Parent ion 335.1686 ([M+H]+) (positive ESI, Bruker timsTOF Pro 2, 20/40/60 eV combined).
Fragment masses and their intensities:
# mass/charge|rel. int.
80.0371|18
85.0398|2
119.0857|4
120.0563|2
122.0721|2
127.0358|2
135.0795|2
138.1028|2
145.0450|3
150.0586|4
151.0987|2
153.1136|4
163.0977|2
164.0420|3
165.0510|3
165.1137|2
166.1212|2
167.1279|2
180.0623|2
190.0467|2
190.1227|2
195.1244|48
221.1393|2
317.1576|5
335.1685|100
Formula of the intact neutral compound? C17H20F2N4O. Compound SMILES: CCc1nnc(N2CC(O)CC2c2ccc(F)c(F)c2)nc1CC. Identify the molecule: 1-(5,6-diethyl-1,2,4-triazin-3-yl)-5-(3,4-difluorophenyl)pyrrolidin-3-ol.
